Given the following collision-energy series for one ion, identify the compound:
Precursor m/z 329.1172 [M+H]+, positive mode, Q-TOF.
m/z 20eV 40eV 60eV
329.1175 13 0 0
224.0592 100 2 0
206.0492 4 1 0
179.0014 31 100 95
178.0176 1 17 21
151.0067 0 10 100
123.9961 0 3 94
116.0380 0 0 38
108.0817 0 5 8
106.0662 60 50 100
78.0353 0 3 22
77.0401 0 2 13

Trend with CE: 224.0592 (C10H11ClN3O+) dominant early, 151.0067 (C7H4ClN2+) dominant late.
Q: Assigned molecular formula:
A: C17H17ClN4O
Q: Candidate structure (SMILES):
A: CCN(C(=O)c1cc2cc(Cl)ccn2n1)C(C)c1cccnc1
